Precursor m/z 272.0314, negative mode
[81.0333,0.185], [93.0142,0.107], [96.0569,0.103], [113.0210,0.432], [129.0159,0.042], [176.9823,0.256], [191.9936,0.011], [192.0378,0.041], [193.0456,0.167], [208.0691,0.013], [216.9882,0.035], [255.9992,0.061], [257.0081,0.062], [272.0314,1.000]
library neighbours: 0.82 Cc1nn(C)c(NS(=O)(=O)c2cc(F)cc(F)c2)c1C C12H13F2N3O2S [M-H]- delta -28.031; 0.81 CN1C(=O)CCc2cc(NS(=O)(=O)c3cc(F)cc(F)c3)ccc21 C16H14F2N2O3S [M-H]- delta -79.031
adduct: [M-H]-
formula: C10H9F2N3O2S
fragments: 257.0081 C9H5F2N3O2S-, 255.9992 C9H4F2N3O2S-, 176.9823 C6H3F2O2S-, 113.0210 C6H3F2-, 96.0569 C4H6N3-, 93.0142 C6H2F-
smiles: Cn1ccc(NS(=O)(=O)c2ccc(F)c(F)c2)n1
name: 3,4-difluoro-N-(1-methyl-1H-pyrazol-3-yl)benzene-1-sulfonamide
instrument: Bruker timsTOF Pro 2
collision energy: 20/40/60 eV combined
ccs: 154.4
